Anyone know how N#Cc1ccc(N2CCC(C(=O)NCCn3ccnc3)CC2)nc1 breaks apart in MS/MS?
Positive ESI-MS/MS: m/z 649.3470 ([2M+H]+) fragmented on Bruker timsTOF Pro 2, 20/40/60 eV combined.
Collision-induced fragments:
dominant (> 30 %): 257.1406, 325.1782
minor (≤ 5 %): 112.0761, 138.0922
